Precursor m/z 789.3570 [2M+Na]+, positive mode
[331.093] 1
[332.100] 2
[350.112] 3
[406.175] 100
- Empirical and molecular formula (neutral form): C21H25N3O4
- Which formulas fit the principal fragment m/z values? 406.175 C21H25N3NaO4+
- What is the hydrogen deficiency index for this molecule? 11
- Please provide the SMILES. CC(C)(C)NC(=O)c1ccccc1NCC(=O)NCc1ccc2c(c1)OCO2
- Identity: 2-[({[(1,3-dioxaindan-5-yl)methyl]carbamoyl}methyl)amino]-N-tert-butylbenzamide
- Instrument: Bruker timsTOF Pro 2
- CE: 60 eV
- Collision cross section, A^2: 272.2
